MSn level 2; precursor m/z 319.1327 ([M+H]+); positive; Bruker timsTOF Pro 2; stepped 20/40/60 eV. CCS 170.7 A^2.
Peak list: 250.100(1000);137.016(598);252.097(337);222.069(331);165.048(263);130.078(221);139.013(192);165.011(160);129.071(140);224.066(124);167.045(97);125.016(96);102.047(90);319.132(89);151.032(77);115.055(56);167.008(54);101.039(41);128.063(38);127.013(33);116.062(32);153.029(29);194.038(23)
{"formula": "C16H19ClN4O", "name": "1-(3-chlorophenyl)-N-[3-(1H-1,2,4-triazol-1-yl)propyl]cyclobutane-1-carboxamide", "smiles": "O=C(NCCCn1cncn1)C1(c2cccc(Cl)c2)CCC1"}
